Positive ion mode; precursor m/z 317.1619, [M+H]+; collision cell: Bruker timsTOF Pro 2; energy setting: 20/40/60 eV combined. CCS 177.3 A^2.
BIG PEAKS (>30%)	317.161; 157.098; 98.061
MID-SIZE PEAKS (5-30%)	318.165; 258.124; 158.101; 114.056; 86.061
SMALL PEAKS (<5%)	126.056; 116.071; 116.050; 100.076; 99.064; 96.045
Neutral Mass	316.1535
Formula	C16H20N4O3
Fragments	157.098 C7H13N2O2+, 98.061 C5H8NO+, 86.061 C4H8NO+
Diagnostic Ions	100.076 = methylene-morpholinium
Smiles	CNC(=O)C1CN(CC(=O)NCc2cccc(C#N)c2)CCO1
Name	4-({[(3-cyanophenyl)methyl]carbamoyl}methyl)-N-methylmorpholine-2-carboxamide
